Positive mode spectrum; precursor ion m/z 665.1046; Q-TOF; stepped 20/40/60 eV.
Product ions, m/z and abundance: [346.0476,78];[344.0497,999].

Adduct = [2M+Na]+
Formula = C13H16BrN5
